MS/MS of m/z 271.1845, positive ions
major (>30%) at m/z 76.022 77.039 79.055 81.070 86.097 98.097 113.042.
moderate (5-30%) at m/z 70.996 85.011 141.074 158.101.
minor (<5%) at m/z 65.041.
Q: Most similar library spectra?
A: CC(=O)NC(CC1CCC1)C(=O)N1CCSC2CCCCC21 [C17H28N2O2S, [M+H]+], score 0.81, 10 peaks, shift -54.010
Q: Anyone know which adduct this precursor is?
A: [M+H]+
Q: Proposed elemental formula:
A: C14H26N2OS
Q: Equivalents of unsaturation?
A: 3
Q: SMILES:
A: CC(C)CC(N)C(=O)N1CCSC2CCCCC21
Q: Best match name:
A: (2S)-2-amino-4-methyl-1-(octahydro-2H-1,4-benzothiazin-4-yl)pentan-1-one
Q: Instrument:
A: Bruker timsTOF Pro 2
Q: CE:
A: 60 eV
Q: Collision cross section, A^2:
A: 165.1
